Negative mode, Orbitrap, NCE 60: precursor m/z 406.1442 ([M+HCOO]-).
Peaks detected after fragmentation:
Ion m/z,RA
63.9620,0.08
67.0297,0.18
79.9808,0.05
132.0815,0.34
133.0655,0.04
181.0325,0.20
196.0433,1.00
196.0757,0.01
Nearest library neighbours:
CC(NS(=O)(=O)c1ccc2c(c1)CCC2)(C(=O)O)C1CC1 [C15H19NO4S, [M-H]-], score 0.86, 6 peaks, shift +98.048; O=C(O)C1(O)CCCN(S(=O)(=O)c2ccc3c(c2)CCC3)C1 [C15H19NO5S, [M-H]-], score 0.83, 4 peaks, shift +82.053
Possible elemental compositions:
C18H23N3O3S (0.0 ppm), C12H22F3N3O6 (-0.2 ppm), C13H26F3N3OS2 (-2.6 ppm), C11H17F6N7 (+2.9 ppm), C20H24ClNO3 (+4.2 ppm); 39 CHNOPSFCl formulas within 5 ppm
What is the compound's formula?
C18H23N3O3S
Interpreted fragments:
196.0433 C9H10NO2S-, 181.0325 C9H9O2S-, 132.0815 C9H10N-
What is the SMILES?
S(=O)(=O)(NC1CC(Cn2cccn2)CC1O)c1cccc(C2CC2)c1
